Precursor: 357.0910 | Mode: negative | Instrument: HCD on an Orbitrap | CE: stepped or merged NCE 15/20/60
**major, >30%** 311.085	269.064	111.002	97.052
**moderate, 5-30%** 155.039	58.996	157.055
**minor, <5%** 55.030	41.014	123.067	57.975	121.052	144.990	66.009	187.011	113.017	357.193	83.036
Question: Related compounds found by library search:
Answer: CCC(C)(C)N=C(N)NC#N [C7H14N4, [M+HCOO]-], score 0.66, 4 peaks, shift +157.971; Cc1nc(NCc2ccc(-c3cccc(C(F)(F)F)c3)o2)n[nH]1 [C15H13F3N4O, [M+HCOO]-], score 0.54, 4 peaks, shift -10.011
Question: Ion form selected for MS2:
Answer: [M+HCOO]-
Question: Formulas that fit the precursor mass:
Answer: C11H19Cl2FN4O (+2.6 ppm), C10H16N8S2 (-3.6 ppm), C12H19F3N2S2 (-4.4 ppm); 29 CHNOPSFCl formulas within 5 ppm
Question: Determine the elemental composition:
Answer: C10H16N8S2
Question: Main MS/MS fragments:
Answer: 311.085 C10H15N8S2-, 269.064 C9H13N6S2-, 157.055 C5H9N4S-, 155.039 C5H7N4S-, 111.002 C4H3N2S-, 97.052 C3H5N4-, 58.996 C2H3S-, 55.030 C2H3N2-
Question: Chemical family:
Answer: Organoheterocyclic compounds > Azoles > Thiazoles
Question: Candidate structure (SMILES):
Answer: CN=C(NC#N)NCCSCc1csc(N=C(N)N)n1
Question: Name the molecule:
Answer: Tiotidine
